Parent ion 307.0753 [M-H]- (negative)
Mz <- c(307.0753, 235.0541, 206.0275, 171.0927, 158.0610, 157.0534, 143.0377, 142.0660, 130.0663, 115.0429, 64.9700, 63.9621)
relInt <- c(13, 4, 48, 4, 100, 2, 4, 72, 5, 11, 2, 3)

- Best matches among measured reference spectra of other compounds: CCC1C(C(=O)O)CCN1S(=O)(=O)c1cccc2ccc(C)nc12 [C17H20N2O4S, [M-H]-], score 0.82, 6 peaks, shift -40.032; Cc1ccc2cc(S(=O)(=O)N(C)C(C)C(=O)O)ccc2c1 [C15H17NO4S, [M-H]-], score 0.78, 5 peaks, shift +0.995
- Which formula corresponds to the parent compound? C14H16N2O4S
- Key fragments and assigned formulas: 235.0541 C11H11N2O2S-, 206.0275 C10H8NO2S-, 142.0660 C10H8N-, 130.0663 C9H8N-, 63.9621 O2S-
- DBE: 8
- Structural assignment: Cc1cc(S(=O)(=O)N(C)C(C)C(=O)O)c2ncccc2c1
- Record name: (2S)-2-(N-methyl-6-methylquinoline-8-sulfonamido)propanoic acid
- Instrument: Orbitrap ID-X, MSn scans merged into one pseudo-MS2
- Which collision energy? NCE 20/30/40/60 merged
